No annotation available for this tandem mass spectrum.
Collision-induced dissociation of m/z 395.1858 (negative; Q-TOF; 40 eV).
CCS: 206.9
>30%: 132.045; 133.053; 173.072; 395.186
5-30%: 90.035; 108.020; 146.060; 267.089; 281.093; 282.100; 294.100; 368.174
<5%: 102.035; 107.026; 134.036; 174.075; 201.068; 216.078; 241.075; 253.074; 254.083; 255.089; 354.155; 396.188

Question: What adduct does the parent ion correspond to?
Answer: [M-H]-
Question: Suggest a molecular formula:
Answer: C20H24N6O3
Question: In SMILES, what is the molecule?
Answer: Cc1noc2nc(C3CC3)cc(C(=O)Nc3cnn(CCN4CCOCC4)c3)c12
